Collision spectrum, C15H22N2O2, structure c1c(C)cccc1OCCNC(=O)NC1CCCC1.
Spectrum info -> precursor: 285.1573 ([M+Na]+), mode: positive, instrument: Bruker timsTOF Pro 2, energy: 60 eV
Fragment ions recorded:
82.0662=8  91.0546=40  97.0772=18  109.0767=100
115.0554=40  117.0703=19  135.0913=9  137.1090=10
